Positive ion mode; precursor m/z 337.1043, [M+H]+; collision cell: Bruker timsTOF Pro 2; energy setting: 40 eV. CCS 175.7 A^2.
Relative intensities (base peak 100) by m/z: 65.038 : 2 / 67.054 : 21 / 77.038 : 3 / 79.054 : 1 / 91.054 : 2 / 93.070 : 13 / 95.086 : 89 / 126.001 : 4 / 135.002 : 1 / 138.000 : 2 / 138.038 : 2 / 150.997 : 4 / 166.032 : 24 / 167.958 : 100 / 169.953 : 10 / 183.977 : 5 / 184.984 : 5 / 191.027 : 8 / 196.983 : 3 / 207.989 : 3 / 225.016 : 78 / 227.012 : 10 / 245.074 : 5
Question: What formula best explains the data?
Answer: C16H20N2O2S2
Question: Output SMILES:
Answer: C=CCn1c(SCC2(O)CCCCC2)nc2sccc2c1=O
